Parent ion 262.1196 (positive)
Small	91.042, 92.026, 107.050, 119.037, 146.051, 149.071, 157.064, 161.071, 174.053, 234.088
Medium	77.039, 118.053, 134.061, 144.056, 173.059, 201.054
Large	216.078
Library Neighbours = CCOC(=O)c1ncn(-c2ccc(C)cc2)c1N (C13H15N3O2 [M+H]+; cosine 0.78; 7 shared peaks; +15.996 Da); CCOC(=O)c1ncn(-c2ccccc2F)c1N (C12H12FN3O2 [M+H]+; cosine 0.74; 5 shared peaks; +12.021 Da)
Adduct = [M+H]+
Candidate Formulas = C12H20ClNO3 (-3.2 ppm), C13H15N3O3 (+3.8 ppm), C10H19ClF3NO (+6.1 ppm), C8H16ClN7O (+7.0 ppm), C7H16N7O2P (+7.7 ppm); 15 CHNOPSFCl formulas within 10 ppm
Formula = C13H15N3O3
Precursor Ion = C13H16N3O3+
Diagnostic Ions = 77.039 = phenyl
Smiles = CCOC(=O)c1ncn(-c2ccc(OC)cc2)c1N
Instrument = Bruker timsTOF Pro 2
Collision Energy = stepped 20/40/60 eV
